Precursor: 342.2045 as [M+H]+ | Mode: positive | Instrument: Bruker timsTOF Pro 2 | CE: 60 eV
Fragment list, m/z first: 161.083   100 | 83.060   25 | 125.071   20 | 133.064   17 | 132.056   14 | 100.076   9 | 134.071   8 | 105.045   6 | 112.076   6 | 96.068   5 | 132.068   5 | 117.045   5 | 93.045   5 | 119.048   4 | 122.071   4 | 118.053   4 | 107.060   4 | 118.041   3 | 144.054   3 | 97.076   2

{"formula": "C17H23N7O", "smiles": "CN1CCOC(CNc2ccnc3c2cnn3C)C1c1cncn1C"}
